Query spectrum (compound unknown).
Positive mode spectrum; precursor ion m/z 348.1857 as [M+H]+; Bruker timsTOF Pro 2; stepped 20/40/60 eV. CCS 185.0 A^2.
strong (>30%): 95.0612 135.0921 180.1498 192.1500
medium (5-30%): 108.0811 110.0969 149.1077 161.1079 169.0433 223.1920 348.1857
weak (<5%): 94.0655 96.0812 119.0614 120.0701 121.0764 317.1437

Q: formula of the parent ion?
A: C17H26N5OS+
Q: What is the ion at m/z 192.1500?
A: C11H18N3+
Q: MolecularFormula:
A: C17H25N5OS
Q: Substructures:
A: tertiary amine; urea; piperidine; thiophene; pyrazole
Q: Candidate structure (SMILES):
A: c1(NC(=O)N(C)CC2CCCN(C)C2c2cnn(C)c2)ccsc1
Q: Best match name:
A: 1-methyl-1-{[(2R,3S)-1-methyl-2-(1-methyl-1H-pyrazol-4-yl)piperidin-3-yl]methyl}-3-(thiophen-3-yl)urea
